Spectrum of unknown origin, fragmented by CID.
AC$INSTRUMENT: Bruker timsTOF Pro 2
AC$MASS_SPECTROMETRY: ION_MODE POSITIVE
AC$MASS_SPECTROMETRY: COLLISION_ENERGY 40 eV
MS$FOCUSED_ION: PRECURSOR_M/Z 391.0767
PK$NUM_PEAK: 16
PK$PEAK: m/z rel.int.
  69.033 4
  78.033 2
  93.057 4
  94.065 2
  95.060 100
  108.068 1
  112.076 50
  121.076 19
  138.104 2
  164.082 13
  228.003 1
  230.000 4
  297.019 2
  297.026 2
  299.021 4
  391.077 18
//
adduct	[M+H]+
neutral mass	390.0691
precursor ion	C17H20BrN4O2+
fragments	164.082 C8H10N3O+; 121.076 C7H9N2+; 112.076 C6H10NO+; 95.060 C5H7N2+; 93.057 C6H7N+; 69.033 C4H5O+
formula	C17H19BrN4O2
rdbe	10
groups	amide, aniline nitrogen, pyridine, aryl bromide
name	rac-(2R,3R)-2-(5-bromopyridin-3-yl)-N-{2-[(pyridin-4-yl)amino]ethyl}oxolane-3-carboxamide
smiles	O=C(NCCNc1ccncc1)C1CCOC1c1cncc(Br)c1
